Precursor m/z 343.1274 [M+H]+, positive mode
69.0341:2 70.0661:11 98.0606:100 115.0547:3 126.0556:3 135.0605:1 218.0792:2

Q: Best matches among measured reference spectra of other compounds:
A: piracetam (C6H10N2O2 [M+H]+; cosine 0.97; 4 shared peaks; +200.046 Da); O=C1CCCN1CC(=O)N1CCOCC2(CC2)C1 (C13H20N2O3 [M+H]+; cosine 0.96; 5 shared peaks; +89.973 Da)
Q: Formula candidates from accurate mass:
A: C17H21F2O3P (+1.4 ppm), C16H17F3N2O3 (+2.9 ppm), C9H20FN6O5P (-4.6 ppm), C12H21F6O2P (+5.2 ppm), C17H23ClO5 (-9.6 ppm); 76 CHNOPSFCl formulas within 10 ppm
Q: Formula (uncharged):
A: C16H17F3N2O3
Q: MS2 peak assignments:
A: 115.0547 C9H7+, 98.0606 C5H8NO+, 70.0661 C4H8N+
Q: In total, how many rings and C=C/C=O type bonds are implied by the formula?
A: 8
Q: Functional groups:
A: amide; lactam; benzene ring; trifluoromethyl
Q: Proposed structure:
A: C(C(=O)NC1(c2cccc(OC(F)(F)F)c2)CC1)N1CCCC1=O
Q: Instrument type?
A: Bruker timsTOF Pro 2
Q: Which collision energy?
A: 40 eV
Q: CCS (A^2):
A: 170.0
